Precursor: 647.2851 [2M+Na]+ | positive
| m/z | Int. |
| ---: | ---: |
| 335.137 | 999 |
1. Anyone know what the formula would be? C18H20N2O3
2. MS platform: Bruker timsTOF Pro 2
3. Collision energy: 40 eV
4. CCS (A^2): 252.7
